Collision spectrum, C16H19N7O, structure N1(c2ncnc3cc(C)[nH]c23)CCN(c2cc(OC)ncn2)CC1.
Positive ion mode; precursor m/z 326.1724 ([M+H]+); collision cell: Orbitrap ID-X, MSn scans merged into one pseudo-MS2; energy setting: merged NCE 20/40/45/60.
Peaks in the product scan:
42.0338 10 C2H4N+
44.0494 6 C2H6N+
68.0130 10
70.0286 5
96.0442 6
105.0446 5 C6H5N2+
107.0602 10
109.0759 32
111.0551 55 C5H7N2O+
132.0555 6 C7H6N3+
137.0708 36 C7H9N2O+
148.0867 28 C8H10N3+
152.0817 54 C7H10N3O+
175.0978 100 C9H11N4+
178.0974 63 C9H12N3O+
326.1724 36 C16H20N7O+
